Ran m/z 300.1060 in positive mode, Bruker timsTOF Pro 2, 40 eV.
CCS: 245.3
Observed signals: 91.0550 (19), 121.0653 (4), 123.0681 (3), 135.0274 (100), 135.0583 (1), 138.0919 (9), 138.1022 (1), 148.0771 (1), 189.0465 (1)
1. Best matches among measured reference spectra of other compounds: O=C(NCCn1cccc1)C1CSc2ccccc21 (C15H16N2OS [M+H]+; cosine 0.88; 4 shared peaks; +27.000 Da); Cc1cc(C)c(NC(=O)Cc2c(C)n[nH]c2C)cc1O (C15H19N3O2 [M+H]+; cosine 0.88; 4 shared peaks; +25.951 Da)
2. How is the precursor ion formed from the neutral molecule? [M+H]+
3. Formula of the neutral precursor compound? C17H17NO2S
4. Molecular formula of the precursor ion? C17H18NO2S+
5. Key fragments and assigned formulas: 138.0919 C8H12NO+, 135.0274 C8H7S+, 91.0550 C7H7+
6. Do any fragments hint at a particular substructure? 91.0550 = benzyl/tropylium
7. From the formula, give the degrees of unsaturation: 10
8. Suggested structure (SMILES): c1cc(NC(=O)C2CSc3ccccc32)c(C)c(O)c1C
